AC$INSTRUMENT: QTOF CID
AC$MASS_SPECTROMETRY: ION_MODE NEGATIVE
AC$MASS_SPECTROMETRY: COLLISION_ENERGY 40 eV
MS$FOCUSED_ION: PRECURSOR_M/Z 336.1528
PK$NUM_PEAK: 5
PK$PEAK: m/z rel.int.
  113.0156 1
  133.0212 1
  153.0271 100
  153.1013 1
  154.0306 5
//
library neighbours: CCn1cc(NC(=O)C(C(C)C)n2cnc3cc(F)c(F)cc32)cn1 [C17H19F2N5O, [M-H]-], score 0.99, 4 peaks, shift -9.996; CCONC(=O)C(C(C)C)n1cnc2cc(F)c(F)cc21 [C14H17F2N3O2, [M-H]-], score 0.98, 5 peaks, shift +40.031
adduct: [M-H]-
candidate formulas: C17H21F2N3O2 (-0.3 ppm), C9H23ClF3N7O (-1.2 ppm), C14H25ClF5N (+1.5 ppm); 36 CHNOPSFCl formulas within 10 ppm
formula: C17H21F2N3O2
fragments: 153.0271 C7H3F2N2-
name: 2-(5,6-difluoro-1H-1,3-benzodiazol-1-yl)-3-methyl-N-(oxan-4-yl)butanamide
smiles: n1cn(C(C(=O)NC2CCOCC2)C(C)C)c2cc(F)c(F)cc12
